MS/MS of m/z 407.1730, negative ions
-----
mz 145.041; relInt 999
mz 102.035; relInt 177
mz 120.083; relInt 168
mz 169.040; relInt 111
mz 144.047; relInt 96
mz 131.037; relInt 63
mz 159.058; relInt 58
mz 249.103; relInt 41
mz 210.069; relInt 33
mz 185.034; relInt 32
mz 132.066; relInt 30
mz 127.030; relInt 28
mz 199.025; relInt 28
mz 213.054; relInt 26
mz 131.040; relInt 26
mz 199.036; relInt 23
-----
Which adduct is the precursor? [M-H]-
Exact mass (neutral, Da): 408.1798
Suggest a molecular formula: C22H24N4O4
Any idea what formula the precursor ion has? C22H23N4O4-
What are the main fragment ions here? 210.069 C12H8N3O-; 145.041 C8H5N2O-; 144.047 C9H6NO-; 120.083 C8H10N-; 102.035 C7H4N-
Write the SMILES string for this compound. O=c1[nH]nc(C(=O)N(CCOC)CC(=O)Nc2cccc(C)c2C)c2ccccc12
MS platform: Bruker timsTOF Pro 2
Energy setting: 60 eV
CCS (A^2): 202.6
